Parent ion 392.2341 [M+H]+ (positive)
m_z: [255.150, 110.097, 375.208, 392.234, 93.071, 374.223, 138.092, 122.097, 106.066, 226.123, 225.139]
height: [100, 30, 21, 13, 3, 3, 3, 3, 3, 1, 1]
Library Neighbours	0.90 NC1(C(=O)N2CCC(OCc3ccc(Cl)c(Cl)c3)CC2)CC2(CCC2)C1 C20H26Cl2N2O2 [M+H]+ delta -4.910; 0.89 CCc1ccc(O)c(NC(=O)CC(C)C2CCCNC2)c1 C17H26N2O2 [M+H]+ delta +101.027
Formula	C24H29N3O2
Fragments	375.208 C24H27N2O2+; 374.223 C24H28N3O+; 255.150 C16H19N2O+; 110.097 C7H12N+; 93.071 C7H9+
Neutral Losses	H3N (ammonia) to 375.208; H2O (water) to 374.223
Smiles	CCN(C(=O)Cc1ccc(NC(=O)C2(N)CC3(CCC3)C2)cc1)c1ccccc1
Name	2-amino-N-(4-{[ethyl(phenyl)carbamoyl]methyl}phenyl)spiro[3.3]heptane-2-carboxamide
Instrument	Bruker timsTOF Pro 2
Collision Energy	20 eV
Ccs	212.8
